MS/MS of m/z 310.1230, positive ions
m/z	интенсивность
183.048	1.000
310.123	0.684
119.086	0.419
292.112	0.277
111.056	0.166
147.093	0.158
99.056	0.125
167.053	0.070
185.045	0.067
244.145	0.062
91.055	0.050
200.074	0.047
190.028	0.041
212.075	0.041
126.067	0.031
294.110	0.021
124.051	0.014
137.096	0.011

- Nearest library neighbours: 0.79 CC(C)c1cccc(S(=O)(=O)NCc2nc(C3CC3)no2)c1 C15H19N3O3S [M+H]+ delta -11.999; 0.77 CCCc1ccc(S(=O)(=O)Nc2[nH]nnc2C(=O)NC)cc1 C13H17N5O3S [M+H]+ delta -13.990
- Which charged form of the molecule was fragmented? [M+H]+
- How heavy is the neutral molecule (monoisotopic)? 309.1147
- What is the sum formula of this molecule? C14H19N3O3S
- formula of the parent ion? C14H20N3O3S+
- Fragment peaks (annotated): 292.112 C14H18N3O2S+; 200.074 C9H14NO2S+; 183.048 C9H11O2S+; 167.053 C9H11OS+; 119.086 C9H11+; 111.056 C5H7N2O+; 99.056 C4H7N2O+; 91.055 C7H7+
- Equivalents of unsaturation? 7
- What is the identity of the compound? N-[2-(3-methyl-1,2,4-oxadiazol-5-yl)ethyl]-4-(propan-2-yl)benzene-1-sulfonamide
- Canonical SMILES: Cc1noc(CCNS(=O)(=O)c2ccc(C(C)C)cc2)n1
- Instrument: Bruker timsTOF Pro 2
- CE: 20 eV
- Collision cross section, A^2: 173.9
